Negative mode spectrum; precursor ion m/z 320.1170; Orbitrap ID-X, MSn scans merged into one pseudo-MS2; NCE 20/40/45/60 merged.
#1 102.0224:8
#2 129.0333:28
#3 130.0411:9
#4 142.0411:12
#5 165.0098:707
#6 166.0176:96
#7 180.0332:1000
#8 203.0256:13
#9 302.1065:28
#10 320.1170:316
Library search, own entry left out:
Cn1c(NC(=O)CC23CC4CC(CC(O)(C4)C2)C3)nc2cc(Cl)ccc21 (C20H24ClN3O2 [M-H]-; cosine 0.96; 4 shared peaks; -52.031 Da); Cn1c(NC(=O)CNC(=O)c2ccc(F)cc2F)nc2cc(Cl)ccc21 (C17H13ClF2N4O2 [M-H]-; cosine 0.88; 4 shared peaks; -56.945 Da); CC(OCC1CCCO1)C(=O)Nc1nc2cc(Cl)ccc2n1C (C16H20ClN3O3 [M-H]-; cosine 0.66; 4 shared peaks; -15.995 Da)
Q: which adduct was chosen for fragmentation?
[M-H]-
Possible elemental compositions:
C16H20ClN3O2 (-0.4 ppm), C8H22Cl2FN7O (-1.3 ppm), C9H20ClN9S (-2.5 ppm), C11H20ClF4N3O (+3.7 ppm); 20 CHNOPSFCl formulas within 5 ppm
Predicted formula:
C16H20ClN3O2
Best-matching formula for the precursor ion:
C16H19ClN3O2-
What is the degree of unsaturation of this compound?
8
Q: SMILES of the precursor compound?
Cn1c(NC(=O)CCC2CCOCC2)nc2c(Cl)cccc21
